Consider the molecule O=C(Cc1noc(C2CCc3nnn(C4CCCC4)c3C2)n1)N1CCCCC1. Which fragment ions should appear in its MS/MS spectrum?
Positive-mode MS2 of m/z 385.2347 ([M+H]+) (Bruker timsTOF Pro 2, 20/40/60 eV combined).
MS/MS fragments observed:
86.0971 ... 17.9 (C5H12N+), 94.0657 ... 29.3 (C6H8N+), 122.0678 ... 8.3, 162.1282 ... 9.3, 168.1137 ... 8.0 (C8H14N3O+), 289.1664 ... 12.5, 317.1727 ... 13.5 (C15H21N6O2+), 385.2361 ... 100.0 (C20H29N6O2+)
Ion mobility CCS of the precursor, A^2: 190.8
